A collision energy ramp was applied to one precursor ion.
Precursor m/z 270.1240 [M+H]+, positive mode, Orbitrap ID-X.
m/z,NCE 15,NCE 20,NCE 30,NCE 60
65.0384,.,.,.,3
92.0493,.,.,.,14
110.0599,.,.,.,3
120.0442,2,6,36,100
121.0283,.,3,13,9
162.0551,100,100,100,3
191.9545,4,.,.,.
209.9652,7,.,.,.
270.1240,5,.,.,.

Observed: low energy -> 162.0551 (C9H8NO2+) base peak; high energy -> 120.0442 (C7H6NO+) base peak.
Fragments	162.0551 C9H8NO2+; 120.0442 C7H6NO+; 92.0493 C6H6N+
Formula	C15H15N3O2
Smiles	c1cccc(NC(=O)c2ccc(NC(C)=O)cc2)c1N
Name	Tacedinaline
